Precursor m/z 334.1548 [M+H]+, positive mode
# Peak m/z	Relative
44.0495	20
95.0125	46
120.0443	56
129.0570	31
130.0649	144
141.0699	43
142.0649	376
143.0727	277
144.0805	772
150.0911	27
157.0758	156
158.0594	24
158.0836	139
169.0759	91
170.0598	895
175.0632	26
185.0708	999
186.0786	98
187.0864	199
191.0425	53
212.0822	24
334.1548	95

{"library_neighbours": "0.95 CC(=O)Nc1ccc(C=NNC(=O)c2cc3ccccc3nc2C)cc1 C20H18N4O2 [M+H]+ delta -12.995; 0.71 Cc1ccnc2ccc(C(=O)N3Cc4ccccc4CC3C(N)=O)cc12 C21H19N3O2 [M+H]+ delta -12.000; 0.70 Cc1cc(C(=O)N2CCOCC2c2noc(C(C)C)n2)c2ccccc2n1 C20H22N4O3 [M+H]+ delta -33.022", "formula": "C20H19N3O2", "precursor_ion": "C20H20N3O2+", "smiles": "CCOc1ccccc1C=NNC(=O)c1cc2ccccc2nc1C", "instrument": "Orbitrap ID-X", "collision_energy": "NCE 45"}
